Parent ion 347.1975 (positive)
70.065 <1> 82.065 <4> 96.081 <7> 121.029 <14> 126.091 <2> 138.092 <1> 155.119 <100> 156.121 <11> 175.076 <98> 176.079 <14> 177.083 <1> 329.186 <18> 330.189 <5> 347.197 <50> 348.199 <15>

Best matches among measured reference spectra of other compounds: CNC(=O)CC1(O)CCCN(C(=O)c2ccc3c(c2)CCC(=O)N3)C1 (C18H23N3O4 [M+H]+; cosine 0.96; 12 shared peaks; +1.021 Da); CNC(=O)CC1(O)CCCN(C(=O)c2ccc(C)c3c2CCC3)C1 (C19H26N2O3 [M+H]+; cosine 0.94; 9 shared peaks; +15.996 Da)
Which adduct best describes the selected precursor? [M+H]+
From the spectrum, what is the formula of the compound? C19H26N2O4
Identify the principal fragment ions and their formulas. 329.186 C19H25N2O3+, 175.076 C11H11O2+, 155.119 C8H15N2O+, 121.029 C7H5O2+, 96.081 C6H10N+
double_bond_equivalents: 8
What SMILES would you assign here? CNC(=O)CC1(O)CCCN(C(=O)c2ccc(OC3CCC3)cc2)C1
Instrument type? Bruker timsTOF Pro 2
Collision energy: 20 eV
Collision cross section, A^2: 188.8
